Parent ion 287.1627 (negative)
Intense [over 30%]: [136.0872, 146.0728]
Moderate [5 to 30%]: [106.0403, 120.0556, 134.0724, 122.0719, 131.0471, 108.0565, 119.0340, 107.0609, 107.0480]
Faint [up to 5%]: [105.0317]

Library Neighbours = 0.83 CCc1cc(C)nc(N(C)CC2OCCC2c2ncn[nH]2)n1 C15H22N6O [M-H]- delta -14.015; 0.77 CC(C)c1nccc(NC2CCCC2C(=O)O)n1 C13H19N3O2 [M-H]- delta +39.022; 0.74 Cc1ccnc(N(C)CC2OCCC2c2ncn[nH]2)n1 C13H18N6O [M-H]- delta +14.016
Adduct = [M-H]-
Formula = C14H20N6O
Smiles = Cc1cc(C)nc(N(C)CC2OCCC2c2ncn[nH]2)n1
Instrument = Bruker timsTOF Pro 2
Collision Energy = 60 eV
Ccs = 176.3
